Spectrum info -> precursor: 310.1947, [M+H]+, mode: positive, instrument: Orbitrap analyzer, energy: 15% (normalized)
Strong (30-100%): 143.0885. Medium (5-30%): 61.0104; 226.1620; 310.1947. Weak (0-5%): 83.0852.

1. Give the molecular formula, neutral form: C16H27N3OS
2. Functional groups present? secondary amine, thioether
3. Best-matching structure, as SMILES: C1CCCC1(NCCSC1CCCCC1)c1noc(C)n1
